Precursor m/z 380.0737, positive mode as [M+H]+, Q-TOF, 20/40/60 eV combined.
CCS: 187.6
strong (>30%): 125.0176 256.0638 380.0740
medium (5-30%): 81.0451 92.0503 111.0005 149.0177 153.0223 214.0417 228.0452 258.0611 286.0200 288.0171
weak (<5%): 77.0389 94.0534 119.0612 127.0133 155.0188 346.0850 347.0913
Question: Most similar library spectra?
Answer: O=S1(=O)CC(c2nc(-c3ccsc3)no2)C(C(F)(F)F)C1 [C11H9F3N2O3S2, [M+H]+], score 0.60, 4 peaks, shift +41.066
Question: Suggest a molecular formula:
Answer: C19H14ClN5S
Question: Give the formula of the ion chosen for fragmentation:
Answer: C19H15ClN5S+
Question: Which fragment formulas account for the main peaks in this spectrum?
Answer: 286.0200 C14H9ClN3S+; 256.0638 C14H11ClN3+; 125.0176 C5H5N2S+
Question: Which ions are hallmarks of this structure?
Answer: 77.0389 = phenyl
Question: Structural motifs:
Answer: thioether, benzene ring, pyrimidine, aryl chloride
Question: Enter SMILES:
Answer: Clc1ccc(-c2nnc(SCc3ncccn3)n2-c2ccccc2)cc1
Question: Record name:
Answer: 2-({[5-(4-chlorophenyl)-4-phenyl-4H-1,2,4-triazol-3-yl]sulfanyl}methyl)pyrimidine
